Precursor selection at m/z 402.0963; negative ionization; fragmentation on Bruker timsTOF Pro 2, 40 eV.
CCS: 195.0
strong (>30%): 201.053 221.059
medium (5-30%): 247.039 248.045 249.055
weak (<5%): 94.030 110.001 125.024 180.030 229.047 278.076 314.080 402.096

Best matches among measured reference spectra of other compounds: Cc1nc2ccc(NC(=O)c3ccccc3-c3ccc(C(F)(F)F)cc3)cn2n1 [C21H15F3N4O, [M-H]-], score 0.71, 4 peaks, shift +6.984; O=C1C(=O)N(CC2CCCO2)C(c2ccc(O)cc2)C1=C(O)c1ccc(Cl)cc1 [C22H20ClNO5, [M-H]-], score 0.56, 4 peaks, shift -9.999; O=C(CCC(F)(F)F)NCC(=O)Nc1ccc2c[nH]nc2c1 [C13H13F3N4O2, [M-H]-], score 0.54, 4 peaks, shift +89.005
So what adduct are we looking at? [M-H]-
Predicted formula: C21H16F3NO4
Annotate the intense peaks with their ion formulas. 248.045 C14H7F3O-, 247.039 C14H6F3O-, 221.059 C13H8F3-, 94.030 C5H4NO-
Moieties: ester, amide, methoxy, benzene ring, furan, trifluoromethyl
Give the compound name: methyl 5-({[4'-(trifluoromethyl)-[1,1'-biphenyl]-2-yl]formamido}methyl)furan-2-carboxylate
2D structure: COC(=O)c1ccc(CNC(=O)c2ccccc2-c2ccc(C(F)(F)F)cc2)o1
